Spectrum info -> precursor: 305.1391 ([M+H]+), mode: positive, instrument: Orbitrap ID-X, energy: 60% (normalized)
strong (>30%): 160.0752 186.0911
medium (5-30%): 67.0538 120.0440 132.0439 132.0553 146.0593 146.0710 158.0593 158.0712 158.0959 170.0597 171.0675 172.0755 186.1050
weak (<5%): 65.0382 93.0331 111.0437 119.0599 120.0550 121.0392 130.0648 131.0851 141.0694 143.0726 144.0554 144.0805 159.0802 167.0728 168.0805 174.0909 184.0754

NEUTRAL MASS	304.1324
FORMULA	C18H16N4O
RDBE	13
SMILES	N#Cc1ccc(N2CCCC(c3nc4ccccc4o3)C2)nc1
